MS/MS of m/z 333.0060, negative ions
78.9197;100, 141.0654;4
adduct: [M-H]-
formula: C12H13BrF2N2O2
fragments: 141.0654 C6H9N2O2-, 78.9197 Br-
smiles: CC(C)(CNC(=O)c1cc(F)c(F)cc1Br)C(N)=O
instrument: Bruker timsTOF Pro 2
collision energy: 40 eV
ccs: 161.6
